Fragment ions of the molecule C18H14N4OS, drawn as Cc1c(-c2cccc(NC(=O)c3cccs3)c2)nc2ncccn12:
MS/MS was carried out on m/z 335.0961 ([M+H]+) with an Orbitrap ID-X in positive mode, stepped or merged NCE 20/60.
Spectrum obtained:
strong, over 30%: 110.9898, 335.0960 | medium, 5 to 30%: 208.0871, 224.1059, 251.0930 | weak, up to 5%: 197.0947, 207.0793, 223.0979, 226.0979
